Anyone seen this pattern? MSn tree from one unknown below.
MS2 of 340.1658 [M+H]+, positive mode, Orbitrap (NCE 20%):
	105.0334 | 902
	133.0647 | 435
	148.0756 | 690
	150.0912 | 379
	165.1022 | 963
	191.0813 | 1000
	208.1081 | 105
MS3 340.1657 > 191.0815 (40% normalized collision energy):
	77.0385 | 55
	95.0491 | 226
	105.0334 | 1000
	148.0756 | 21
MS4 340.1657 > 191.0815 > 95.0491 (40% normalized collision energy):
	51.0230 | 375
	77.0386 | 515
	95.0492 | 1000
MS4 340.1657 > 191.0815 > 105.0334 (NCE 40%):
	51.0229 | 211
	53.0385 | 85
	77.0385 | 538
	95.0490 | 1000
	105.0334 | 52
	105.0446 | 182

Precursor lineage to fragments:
C19H22N3O3+ -(C9H11NO)-> C10H11N2O2+ -(C3H6N2O)-> C7H5O+
FORMULA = C19H21N3O3
SMILES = O=C(NCCNC(=O)c1ccccc1)NC1c2ccccc2CC1O
